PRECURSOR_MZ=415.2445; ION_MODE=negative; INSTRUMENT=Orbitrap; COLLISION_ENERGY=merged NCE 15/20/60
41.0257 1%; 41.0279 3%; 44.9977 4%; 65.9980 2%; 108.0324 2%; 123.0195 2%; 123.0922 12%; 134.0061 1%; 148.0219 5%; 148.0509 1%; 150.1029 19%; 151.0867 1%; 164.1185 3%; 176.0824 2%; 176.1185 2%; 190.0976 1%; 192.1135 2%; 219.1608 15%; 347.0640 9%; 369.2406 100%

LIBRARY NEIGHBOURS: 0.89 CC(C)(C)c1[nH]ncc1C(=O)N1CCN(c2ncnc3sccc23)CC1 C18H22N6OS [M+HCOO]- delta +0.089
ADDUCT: [M+HCOO]-
FORMULA: C20H30N6O
FRAGMENTS: 369.2406 C20H29N6O-, 219.1608 C12H19N4-, 164.1185 C9H14N3-, 150.1029 C8H12N3-, 123.0922 C7H11N2-
SMILES: Cc1cc(N2CCN(C(=O)c3cn[nH]c3C(C)(C)C)CC2)nc(C(C)C)n1
NAME: 4-[4-(3-tert-butyl-1H-pyrazole-4-carbonyl)piperazin-1-yl]-6-methyl-2-(propan-2-yl)pyrimidine
